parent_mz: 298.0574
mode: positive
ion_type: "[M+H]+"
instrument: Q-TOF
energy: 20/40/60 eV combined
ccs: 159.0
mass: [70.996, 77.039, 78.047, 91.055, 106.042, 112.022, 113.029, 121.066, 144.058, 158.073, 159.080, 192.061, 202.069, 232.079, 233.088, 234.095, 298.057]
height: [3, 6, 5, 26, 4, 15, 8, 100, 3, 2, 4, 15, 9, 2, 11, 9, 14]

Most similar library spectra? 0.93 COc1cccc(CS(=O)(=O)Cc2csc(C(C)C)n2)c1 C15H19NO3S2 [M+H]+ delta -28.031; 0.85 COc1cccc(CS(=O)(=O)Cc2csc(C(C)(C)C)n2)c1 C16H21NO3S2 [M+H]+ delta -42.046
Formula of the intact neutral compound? C13H15NO3S2
If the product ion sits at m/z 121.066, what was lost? C5H7NO2S2
Structural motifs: sulfone; methoxy; benzene ring; thiazole
Connectivity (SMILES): c1ccc(CS(=O)(=O)Cc2csc(C)n2)cc1OC
